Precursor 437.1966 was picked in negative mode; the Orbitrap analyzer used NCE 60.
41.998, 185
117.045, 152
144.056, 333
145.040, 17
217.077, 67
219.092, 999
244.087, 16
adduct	[M-H]-
neutral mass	438.2056
candidate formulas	C13H29F3N6O7 (-2.5 ppm), C15H23F5N10 (+2.6 ppm), C23H31FO7 (-3.4 ppm), C19H35FN2O4S2 (+3.8 ppm), C27H26N4O2 (-3.9 ppm); 73 CHNOPSFCl formulas within 5 ppm
formula	C27H26N4O2
precursor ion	C27H25N4O2-
fragments	219.092 C15H11N2-, 217.077 C15H9N2-, 144.056 C8H6N3-, 117.045 C7H5N2-, 41.998 CNO-
diagnostic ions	41.998 = cyanate
smiles	COCCn1cc(C(=O)NC(Cc2ccccc2)c2nc3ccccc3[nH]2)c2ccccc21
